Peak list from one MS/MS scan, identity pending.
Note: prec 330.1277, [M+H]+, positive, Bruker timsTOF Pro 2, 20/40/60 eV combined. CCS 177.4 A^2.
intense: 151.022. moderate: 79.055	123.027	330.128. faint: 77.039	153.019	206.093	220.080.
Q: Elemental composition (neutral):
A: C17H19N3O2S
Q: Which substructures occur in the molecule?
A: amide; pyrrolidine; thiophene
Q: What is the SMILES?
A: O=C(c1cc2c(s1)CCC2)N1CCCC1c1noc(C2CC2)n1
